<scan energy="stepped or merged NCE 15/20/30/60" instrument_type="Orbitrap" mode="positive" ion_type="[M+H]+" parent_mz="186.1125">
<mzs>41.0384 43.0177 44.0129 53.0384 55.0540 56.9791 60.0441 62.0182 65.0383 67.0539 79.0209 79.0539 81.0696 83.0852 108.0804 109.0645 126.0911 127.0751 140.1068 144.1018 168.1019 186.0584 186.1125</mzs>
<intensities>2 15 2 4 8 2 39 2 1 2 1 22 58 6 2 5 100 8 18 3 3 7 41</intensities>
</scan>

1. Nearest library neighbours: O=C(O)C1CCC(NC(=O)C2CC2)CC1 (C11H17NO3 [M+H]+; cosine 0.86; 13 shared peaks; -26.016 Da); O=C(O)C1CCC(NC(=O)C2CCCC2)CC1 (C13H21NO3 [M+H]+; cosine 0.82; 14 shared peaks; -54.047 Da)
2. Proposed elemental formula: C9H15NO3
3. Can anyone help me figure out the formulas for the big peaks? 140.1068 C8H14NO+; 126.0911 C7H12NO+; 81.0696 C6H9+; 79.0539 C6H7+; 60.0441 C2H6NO+
4. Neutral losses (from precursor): CH2O2 (formic acid (or H2O + CO)) to 140.1068
5. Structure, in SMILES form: CC(=O)NC1CCC(C(=O)O)CC1
